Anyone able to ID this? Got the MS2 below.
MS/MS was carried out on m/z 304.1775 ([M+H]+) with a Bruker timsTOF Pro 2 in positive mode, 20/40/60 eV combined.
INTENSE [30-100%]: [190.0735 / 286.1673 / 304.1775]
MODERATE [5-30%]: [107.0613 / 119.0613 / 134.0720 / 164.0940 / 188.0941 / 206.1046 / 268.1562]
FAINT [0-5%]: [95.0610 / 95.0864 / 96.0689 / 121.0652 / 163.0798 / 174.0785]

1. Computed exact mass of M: 303.1695
2. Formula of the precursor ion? C15H22N5O2+
3. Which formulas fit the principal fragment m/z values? 286.1673 C15H20N5O+; 206.1046 C9H12N5O+; 190.0735 C8H8N5O+; 164.0940 C7H10N5+; 134.0720 C7H8N3+
4. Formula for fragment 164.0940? C7H10N5+
5. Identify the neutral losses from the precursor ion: H2O (water) to 286.1673
6. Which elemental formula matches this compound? C15H21N5O2
7. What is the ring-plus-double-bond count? 8
8. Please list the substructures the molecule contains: amide; alcohol; imidazole; pyrazole
9. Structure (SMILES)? Cn1ccnc1-c1cc(NC(=O)CC2(O)CCCCC2)[nH]n1
10. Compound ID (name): 2-(1-hydroxycyclohexyl)-N-[3-(1-methyl-1H-imidazol-2-yl)-1H-pyrazol-5-yl]acetamide
